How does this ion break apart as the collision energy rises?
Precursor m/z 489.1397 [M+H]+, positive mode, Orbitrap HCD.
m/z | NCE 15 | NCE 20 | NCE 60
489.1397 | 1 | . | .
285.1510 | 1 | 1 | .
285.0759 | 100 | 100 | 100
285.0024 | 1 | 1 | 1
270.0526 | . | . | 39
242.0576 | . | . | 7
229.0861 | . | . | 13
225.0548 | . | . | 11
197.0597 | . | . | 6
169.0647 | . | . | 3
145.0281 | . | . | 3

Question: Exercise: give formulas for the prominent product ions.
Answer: 285.0759 C16H13O5+, 270.0526 C15H10O5+, 225.0548 C14H9O3+
Question: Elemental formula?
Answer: C24H24O11
Question: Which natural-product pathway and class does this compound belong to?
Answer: Shikimates and Phenylpropanoids > Isoflavonoids > Isoflavones
Question: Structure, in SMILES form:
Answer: COc1cc2c(=O)c(-c3ccc(O)cc3)coc2cc1OC1OC(COC(C)=O)C(O)C(O)C1O
Question: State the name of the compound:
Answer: 6''-O-ACETYLGLYCITIN
Question: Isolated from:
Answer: Glycine max
